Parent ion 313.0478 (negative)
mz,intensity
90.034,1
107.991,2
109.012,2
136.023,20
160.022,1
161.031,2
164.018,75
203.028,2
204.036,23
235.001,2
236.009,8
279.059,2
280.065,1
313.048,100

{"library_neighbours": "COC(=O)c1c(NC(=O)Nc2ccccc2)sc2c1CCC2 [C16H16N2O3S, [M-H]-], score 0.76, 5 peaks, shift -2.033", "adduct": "[M-H]-", "neutral_mass": "314.0548", "formula": "C16H14N2OS2", "fragments": "236.009 C10H8N2OS2-; 204.036 C10H8N2OS-", "rdbe": "11", "name": "10-[(phenylsulfanyl)methyl]-7-thia-9,11-diazatricyclo[6.4.0.0,2,6]dodeca-1(8),2(6),9-trien-12-one", "smiles": "O=c1[nH]c(CSc2ccccc2)nc2sc3c(c12)CCC3", "instrument": "Bruker timsTOF Pro 2", "collision_energy": "stepped 20/40/60 eV", "ccs": "176.5"}
